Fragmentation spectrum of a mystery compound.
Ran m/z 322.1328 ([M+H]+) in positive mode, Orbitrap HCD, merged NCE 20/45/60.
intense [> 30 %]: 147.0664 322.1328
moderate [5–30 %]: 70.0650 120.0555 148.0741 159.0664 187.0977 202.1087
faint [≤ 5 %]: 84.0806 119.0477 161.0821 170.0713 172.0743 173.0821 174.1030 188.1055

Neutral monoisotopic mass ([M+H]+): 322.1328 - 1.0073 = 321.1255 Da
22 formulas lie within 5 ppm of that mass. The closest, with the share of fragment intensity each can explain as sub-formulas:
C14H19N5O2S -1.3 ppm, 100%
C12H13F2N9 -2.1 ppm, 100%
C9H19F4N5OS +2.7 ppm, 40%
C14H16F5N3 -2.8 ppm, 51%
C14H19N5O2S and C12H13F2N9 tie on the fragments. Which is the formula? C14H19N5O2S (-1.3 ppm, RDBE 8).
Main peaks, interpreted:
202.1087 C10H12N5+, loss of C4H8O2S
187.0977 C10H11N4+, loss of C4H9NO2S
159.0664 C8H7N4+, loss of C6H13NO2S
148.0741 C7H8N4+, loss of C7H12NO2S
147.0664 C7H7N4+, loss of C7H13NO2S
120.0555 C6H6N3+, loss of C8H14N2O2S
70.0650 C4H8N+, loss of C10H12N4O2S; pyrrolinium (proline/pyrrolidine immonium)
Suggested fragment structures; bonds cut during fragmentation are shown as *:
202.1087 *N(*)C1CCN(c2ncnc3[nH]ccc23)C1
187.0977 *C1CCN(c2ncnc3[nH]ccc23)C1
120.0555 *c1ncnc2[nH]ccc12
70.0650 *C1CCN(*)C1
Formula C14H19N5O2S - structure CN(C1CCN(c2ncnc3[nH]ccc23)C1)S(=O)(=O)C1CC1.
